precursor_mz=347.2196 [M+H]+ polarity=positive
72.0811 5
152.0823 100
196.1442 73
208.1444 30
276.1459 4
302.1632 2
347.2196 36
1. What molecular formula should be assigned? C17H26N6O2
2. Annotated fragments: 208.1444 C11H18N3O+; 196.1442 C10H18N3O+; 152.0823 C7H10N3O+
3. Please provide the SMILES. CCN1CCOC(CNc2nc(C)cc(OC)n2)C1c1cnn(C)c1
4. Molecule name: N-{[(2S,3S)-4-ethyl-3-(1-methyl-1H-pyrazol-4-yl)morpholin-2-yl]methyl}-4-methoxy-6-methylpyrimidin-2-amine
5. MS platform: Bruker timsTOF Pro 2
6. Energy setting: 20 eV
7. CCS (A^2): 184.6
